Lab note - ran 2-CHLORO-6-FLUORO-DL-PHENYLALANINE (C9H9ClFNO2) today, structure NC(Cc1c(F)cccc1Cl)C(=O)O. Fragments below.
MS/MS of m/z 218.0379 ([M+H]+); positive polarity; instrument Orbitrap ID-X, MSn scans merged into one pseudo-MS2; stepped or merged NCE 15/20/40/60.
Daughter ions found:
strong (>30%): 137.063 [C8H8FN+] 172.032 [C8H8ClFN+]
medium (5-30%): 89.038 [C7H5+] 90.046 [C7H6+] 109.045 [C7H6F+] 117.057 [C8H7N+] 122.040 136.056 [C8H7FN+] 218.038 [C9H10ClFNO2+]
weak (<5%): 83.029 118.065 [C8H8N+] 125.015 [C7H6Cl+] 135.048 [C8H6FN+]
